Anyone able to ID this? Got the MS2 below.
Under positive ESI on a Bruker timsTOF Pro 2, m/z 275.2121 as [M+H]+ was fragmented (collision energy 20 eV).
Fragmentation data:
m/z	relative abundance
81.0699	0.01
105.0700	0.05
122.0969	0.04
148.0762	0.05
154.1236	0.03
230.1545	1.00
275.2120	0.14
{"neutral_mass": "274.2045", "precursor_ion": "C17H27N2O+", "fragments": "230.1545 C15H20NO+, 154.1236 C9H16NO+, 148.0762 C9H10NO+, 122.0969 C8H12N+, 105.0700 C8H9+", "neutral_losses": "C2H7N (dimethylamine or ethylamine) to 230.1545", "formula": "C17H26N2O", "rdbe": "6", "groups": "amide; tertiary amine; benzene ring", "smiles": "CN(C)C1CCCC(C(=O)NCCc2ccccc2)C1", "name": "3-(dimethylamino)-N-(2-phenylethyl)cyclohexane-1-carboxamide"}
